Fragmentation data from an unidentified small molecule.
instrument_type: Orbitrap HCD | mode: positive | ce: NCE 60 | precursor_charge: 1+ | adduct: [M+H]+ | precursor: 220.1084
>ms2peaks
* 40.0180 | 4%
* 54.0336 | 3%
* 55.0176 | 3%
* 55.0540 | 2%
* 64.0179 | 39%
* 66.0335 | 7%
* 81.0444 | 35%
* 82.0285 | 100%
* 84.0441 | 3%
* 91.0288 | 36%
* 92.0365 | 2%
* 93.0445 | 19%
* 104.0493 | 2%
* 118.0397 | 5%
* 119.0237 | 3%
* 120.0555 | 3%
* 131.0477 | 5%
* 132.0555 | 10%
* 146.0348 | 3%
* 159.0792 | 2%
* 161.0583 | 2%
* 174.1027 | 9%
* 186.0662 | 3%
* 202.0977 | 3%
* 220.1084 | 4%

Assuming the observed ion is [M+H]+, M is 220.1084 - 1.0073 = 219.1011 Da.
Within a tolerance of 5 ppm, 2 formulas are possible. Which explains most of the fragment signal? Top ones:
C11H13N3O2 +1.6 ppm, 99%
C8H14FN3O3 -3.6 ppm, 53%
In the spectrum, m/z 159.0792 is attributed to C9H9N3+ from C11H13N3O2, which C8H14FN3O3 cannot reproduce.
best_formula=C11H13N3O2 ppm_error=+1.6 rdbe=7
Observed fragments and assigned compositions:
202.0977 C11H12N3O+, loss of water (H2O)
174.1027 C10H12N3+, loss of formic acid (or H2O + CO) (CH2O2)
132.0555 C7H6N3+, loss of C4H8O2
131.0477 C7H5N3+, loss of C4H9O2
118.0397 C6H4N3+, loss of C5H10O2
This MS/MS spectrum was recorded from CC(C)Cc1nnc2c(C(=O)O)cccn12, which has the formula C11H13N3O2.
